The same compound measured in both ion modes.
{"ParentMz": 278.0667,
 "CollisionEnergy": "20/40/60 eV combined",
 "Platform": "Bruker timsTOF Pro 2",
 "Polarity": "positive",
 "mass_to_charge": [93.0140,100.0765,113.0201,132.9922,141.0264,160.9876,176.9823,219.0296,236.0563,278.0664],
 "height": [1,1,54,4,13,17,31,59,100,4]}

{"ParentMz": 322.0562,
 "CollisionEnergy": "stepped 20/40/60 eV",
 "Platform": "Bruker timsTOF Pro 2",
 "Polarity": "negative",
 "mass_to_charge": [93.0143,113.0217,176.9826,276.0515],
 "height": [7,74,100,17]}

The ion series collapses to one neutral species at 277.0594 from 278.0667 as [M+H]+, 277.0580 from 322.0562 as [M+HCOO]-.
Question: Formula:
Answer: C11H13F2NO3S
Question: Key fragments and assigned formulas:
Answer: from the [M+H]+ precursor, 236.0563 C9H12F2NO2S+; 219.0296 C9H9F2O2S+; 176.9823 C6H3F2O2S+; 160.9876 C6H3F2OS+; 113.0201 C6H3F2+
Question: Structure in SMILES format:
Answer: CC(=O)NCCCS(=O)(=O)c1ccc(F)c(F)c1
